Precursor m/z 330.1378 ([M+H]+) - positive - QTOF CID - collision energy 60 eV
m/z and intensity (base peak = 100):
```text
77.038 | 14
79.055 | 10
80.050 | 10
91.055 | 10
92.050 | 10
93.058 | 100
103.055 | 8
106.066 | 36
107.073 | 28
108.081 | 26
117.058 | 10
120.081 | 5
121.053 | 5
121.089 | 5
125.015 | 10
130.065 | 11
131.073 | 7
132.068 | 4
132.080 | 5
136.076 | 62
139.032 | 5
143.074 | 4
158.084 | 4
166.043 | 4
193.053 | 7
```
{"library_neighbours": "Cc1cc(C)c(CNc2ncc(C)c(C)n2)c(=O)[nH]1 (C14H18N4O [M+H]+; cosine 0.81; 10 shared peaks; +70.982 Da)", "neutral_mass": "329.1295", "candidate_formulas": "C15H21ClFN3O2 (-0.3 ppm), C18H20ClN3O (+3.1 ppm), C11H23NO10 (-5.1 ppm), C14H26Cl2FNO2 (-5.9 ppm), C12H19N5O6 (-9.1 ppm); 43 CHNOPSFCl formulas within 10 ppm", "formula": "C18H20ClN3O", "fragments": "136.076 C8H10NO+; 130.065 C9H8N+; 108.081 C7H10N+; 107.073 C7H9N+; 106.066 C7H8N+; 93.058 C6H7N+; 80.050 C5H6N+; 77.038 C6H5+", "diagnostic_ions": "125.015 = chlorobenzyl, 77.038 = phenyl", "smiles": "CCc1cncc(C(=O)N2CCNC(c3ccc(Cl)cc3)C2)c1"}
